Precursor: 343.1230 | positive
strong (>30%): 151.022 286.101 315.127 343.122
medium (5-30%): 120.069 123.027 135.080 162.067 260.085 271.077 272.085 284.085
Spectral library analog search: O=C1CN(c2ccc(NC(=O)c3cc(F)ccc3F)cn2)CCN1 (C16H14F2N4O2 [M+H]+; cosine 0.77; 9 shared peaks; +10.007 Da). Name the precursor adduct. [M+H]+. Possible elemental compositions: C12H21F2N2O5P (+0.3 ppm), C17H18N4O2S (+2.0 ppm), C9H14F4N8O2 (-5.4 ppm), C11H18ClF3N6O (-7.4 ppm), C12H21F6O2P (-7.6 ppm); 79 CHNOPSFCl formulas within 10 ppm. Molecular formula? C17H18N4O2S. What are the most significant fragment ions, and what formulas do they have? 315.127 C16H19N4OS+, 286.101 C15H16N3OS+, 151.022 C8H7OS+. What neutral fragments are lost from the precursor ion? CO (carbon monoxide) to 315.127. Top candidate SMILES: CSc1ccccc1C(=O)Nc1ccc(N2CCNC(=O)C2)nc1. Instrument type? Bruker timsTOF Pro 2. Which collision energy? 20/40/60 eV combined. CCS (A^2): 187.8.
